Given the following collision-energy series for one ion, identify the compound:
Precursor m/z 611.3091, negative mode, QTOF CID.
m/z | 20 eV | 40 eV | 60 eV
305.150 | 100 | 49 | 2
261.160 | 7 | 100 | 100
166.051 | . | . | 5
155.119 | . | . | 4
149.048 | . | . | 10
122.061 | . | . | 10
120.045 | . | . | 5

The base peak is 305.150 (C16H21N2O4-) when the collision energy is low and 261.160 (C15H21N2O2-) when it is high.
1. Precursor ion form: [2M-H]-
2. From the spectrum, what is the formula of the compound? C16H22N2O4
3. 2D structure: CC1(C)CCN(CC(=O)N2CCc3occc3C2C(=O)O)C1
4. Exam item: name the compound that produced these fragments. 5-[2-(3,3-dimethylpyrrolidin-1-yl)acetyl]-4H,5H,6H,7H-furo[3,2-c]pyridine-4-carboxylic acid
